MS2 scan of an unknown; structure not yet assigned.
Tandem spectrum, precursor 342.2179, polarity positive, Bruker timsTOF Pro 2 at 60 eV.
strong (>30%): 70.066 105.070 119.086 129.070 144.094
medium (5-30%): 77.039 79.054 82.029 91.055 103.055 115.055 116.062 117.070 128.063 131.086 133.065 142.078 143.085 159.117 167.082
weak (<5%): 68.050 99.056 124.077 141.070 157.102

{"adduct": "[M+H]+", "formula": "C20H27N3O2", "smiles": "Cc1ccc(C)c(C2CCCN2C(=O)NCc2cc(C(C)C)no2)c1"}
